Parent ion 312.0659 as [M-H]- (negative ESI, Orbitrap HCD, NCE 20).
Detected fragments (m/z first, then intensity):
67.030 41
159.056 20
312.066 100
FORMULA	C15H12ClN5O
SMILES	Cc1c(Cl)cccc1NC(=O)c1ccc(-n2ccnc2)nn1
